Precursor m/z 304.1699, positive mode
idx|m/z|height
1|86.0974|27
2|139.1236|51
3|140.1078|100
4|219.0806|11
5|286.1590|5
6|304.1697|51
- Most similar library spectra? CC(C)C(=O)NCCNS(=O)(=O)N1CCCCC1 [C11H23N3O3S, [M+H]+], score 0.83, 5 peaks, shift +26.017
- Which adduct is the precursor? [M+H]+
- Which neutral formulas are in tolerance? C13H25N3O3S (+3.2 ppm), C11H22FN7S (-5.0 ppm), C15H26ClNO3 (+8.3 ppm), C10H21N7O4 (-9.5 ppm); 19 CHNOPSFCl formulas within 10 ppm
- Give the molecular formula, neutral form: C13H25N3O3S
- Which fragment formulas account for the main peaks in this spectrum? 286.1590 C13H24N3O2S+; 219.0806 C8H15N2O3S+; 140.1078 C8H14NO+; 139.1236 C8H15N2+; 86.0974 C5H12N+
- Identify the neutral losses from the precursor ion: H2O (water) to 286.1590, C5H11N (piperidine) to 219.0806
- How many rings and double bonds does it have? 3
- Top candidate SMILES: O=C1CCCCCN1CCNS(=O)(=O)N1CCCCC1
- MS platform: Bruker timsTOF Pro 2
- Energy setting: 20 eV
- CCS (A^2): 164.8
